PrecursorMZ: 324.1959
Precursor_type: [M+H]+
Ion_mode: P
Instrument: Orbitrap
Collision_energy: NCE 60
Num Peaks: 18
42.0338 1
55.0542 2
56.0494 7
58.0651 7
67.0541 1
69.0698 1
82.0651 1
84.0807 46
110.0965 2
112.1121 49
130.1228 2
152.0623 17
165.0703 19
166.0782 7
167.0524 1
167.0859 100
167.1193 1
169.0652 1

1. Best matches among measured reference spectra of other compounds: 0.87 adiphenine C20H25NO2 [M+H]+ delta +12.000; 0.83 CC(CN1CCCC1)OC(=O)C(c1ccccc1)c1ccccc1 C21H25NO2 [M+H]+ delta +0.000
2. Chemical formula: C21H25NO2
3. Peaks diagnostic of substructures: 84.0807 = tetrahydropyridinium (piperidine type)
4. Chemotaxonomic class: Benzene and substituted derivatives / Diphenylmethanes
5. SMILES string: CCN1CCCC(OC(=O)C(c2ccccc2)c2ccccc2)C1
6. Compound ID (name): piperidolate
